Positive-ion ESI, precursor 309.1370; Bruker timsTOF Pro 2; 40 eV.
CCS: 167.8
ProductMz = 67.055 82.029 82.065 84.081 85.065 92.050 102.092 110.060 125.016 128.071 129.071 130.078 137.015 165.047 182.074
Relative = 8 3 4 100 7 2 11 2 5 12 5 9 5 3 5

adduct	[M+H]+
neutral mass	308.1292
candidate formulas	C16H21ClN2O2 (+1.8 ppm), C9H15F3N8O (-7.7 ppm), C14H20ClF3N2 (+9.8 ppm); 37 CHNOPSFCl formulas within 10 ppm
formula	C16H21ClN2O2
fragments	130.078 C10H10+; 128.071 C6H10NO2+; 102.092 C5H12NO+; 84.081 C5H10N+; 67.055 C5H7+
diagnostic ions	125.016 = chlorobenzyl; 84.081 = tetrahydropyridinium (piperidine type)
groups	alcohol; urea; benzene ring; piperidine; aryl chloride
smiles	C1CC1(CNC(=O)N1CCCC(O)C1)c1ccc(Cl)cc1
